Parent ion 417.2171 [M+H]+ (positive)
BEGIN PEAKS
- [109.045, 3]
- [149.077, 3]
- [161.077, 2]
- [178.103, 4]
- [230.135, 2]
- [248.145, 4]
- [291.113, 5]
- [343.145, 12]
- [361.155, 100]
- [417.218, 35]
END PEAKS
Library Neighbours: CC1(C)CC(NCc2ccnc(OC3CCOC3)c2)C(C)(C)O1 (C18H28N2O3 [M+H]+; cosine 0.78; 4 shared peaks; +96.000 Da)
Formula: C21H28F4N2O2
Neutral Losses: C4H8 (butene) to 361.155
Groups: amide, tertiary amine, benzene ring, piperidine, trifluoromethyl, aryl fluoride
Smiles: CC(C)(C)OC1CC(N2CCC(c3ccc(F)cc3)C(NC(=O)C(F)(F)F)C2)C1
Instrument: Bruker timsTOF Pro 2
Collision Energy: 20/40/60 eV combined
Ccs: 194.4
